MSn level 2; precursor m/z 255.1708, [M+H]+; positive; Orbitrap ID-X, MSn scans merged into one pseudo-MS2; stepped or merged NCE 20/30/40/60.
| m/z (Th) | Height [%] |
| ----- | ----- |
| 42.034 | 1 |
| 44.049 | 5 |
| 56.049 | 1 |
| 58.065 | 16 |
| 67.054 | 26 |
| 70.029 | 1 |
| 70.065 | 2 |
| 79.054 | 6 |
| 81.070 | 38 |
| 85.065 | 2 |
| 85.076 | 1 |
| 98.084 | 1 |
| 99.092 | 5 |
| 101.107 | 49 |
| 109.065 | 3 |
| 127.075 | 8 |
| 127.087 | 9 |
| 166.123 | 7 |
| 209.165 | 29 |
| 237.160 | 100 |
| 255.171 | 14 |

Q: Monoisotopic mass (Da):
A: 254.1630
Q: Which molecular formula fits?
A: C13H22N2O3
Q: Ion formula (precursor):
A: C13H23N2O3+
Q: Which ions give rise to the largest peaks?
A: 237.160 C13H21N2O2+, 209.165 C12H21N2O+, 127.087 C6H11N2O+, 127.075 C7H11O2+, 101.107 C5H13N2+, 81.070 C6H9+, 67.054 C5H7+, 58.065 C3H8N+
Q: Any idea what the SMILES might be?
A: CN1CCN(C(=O)CC2(C(=O)O)CCCC2)CC1
